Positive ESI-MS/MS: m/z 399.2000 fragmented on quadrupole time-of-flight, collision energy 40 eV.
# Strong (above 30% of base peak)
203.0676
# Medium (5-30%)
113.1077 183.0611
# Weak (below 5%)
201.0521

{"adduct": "[M+H]+", "candidate_formulas": "C17H22N10O2 (0.0 ppm), C22H24F2N4O (+2.3 ppm), C11H24F2N10O4 (-5.7 ppm), C13H27F5N4O4 (-6.3 ppm), C18H35ClO5S (+8.4 ppm); 89 CHNOPSFCl formulas within 10 ppm", "formula": "C22H24F2N4O", "smiles": "Cc1nnc(C(C)N2CCN(C(c3ccc(F)cc3)c3ccc(F)cc3)CC2)o1"}
